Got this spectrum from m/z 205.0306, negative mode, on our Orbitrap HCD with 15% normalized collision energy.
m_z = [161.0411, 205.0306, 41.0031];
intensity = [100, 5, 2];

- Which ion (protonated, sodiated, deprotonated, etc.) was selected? [M-H]-
- What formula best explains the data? C11H7FO3
- Parent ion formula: C11H6FO3-
- Top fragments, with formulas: 161.0411 C10H6FO-
- Structure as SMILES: O=C(O)c1occc1-c1ccc(F)cc1
- Record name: 3-(4-fluorophenyl)furan-2-carboxylic acid
